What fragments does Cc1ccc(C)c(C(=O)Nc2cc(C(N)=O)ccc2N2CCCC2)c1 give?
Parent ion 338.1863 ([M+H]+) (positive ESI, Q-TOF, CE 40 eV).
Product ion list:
strong: 133.065 [C9H9O+] / 105.070 [C8H9+]
medium: 79.054
weak: 77.039 [C6H5+] / 103.055 [C8H7+] / 189.102 [C11H13N2O+]
CCS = 187.5
